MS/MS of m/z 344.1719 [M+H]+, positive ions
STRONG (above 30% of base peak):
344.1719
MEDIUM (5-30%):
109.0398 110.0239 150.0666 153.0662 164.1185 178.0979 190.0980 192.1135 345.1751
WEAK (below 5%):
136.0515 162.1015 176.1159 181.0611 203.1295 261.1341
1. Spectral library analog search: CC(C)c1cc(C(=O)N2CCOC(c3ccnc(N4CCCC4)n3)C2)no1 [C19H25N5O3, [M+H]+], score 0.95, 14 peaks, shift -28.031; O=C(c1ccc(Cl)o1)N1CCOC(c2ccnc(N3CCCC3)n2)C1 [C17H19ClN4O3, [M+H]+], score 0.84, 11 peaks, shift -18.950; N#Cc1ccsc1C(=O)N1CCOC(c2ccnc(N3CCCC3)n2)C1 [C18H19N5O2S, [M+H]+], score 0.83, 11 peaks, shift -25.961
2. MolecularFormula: C17H21N5O3
3. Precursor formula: C17H22N5O3+
4. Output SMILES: Cc1cc(C(=O)N2CCOC(c3ccnc(N4CCCC4)n3)C2)no1
5. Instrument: Bruker timsTOF Pro 2
6. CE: 20/40/60 eV combined
7. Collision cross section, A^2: 180.1
